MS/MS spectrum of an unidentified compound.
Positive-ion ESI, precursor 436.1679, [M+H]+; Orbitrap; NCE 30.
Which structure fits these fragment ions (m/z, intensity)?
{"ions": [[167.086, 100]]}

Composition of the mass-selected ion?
C24H26N3O3S+
Peak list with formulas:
167.086 C13H11+
MolecularFormula:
C24H25N3O3S
Functional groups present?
aniline nitrogen, sulfonamide, urea, benzene ring
Annotation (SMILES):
Cc1ccc(N2CCCS2(=O)=O)cc1NC(=O)NC(c1ccccc1)c1ccccc1
